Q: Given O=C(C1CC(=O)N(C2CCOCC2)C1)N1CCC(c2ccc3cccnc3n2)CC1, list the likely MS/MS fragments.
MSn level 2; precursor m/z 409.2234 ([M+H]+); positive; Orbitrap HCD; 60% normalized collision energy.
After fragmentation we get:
mass,Relative
308.1393,0.08
296.1392,0.78
268.1444,0.56
214.1339,0.22
212.1185,0.08
197.1072,1.00
195.0918,0.05
170.0837,0.04
169.0758,0.08
114.0912,0.14
70.0650,0.54
67.0541,0.05
